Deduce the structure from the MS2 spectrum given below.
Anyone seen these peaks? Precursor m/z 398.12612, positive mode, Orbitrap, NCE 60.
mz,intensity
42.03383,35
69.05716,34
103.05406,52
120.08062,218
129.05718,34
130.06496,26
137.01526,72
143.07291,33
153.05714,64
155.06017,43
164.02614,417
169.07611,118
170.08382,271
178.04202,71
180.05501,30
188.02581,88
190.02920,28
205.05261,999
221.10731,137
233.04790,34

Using [M+H]+, the arithmetic 398.12612 - 1.0073 gives 397.1188 Da for M.
Elemental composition C21H20ClN3O3 (-1.2 ppm, RDBE 13), picked from 74 formulas within 5 ppm.
Candidate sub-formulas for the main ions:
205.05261 C11H10ClN2+, loss of C10H11NO3
188.02581 C11H7ClN+, loss of C10H14N2O3
170.08382 C11H10N2+, loss of C10H11ClNO3
169.07611 C11H9N2+, loss of C10H12ClNO3
120.08062 C8H10N+, loss of C13H11ClN2O3; phenylalanine immonium
Verdict: c1cc(-c2n[nH]c(C)c2CC(=O)NC(Cc2ccccc2)C(=O)O)ccc1Cl (formula C21H20ClN3O3).
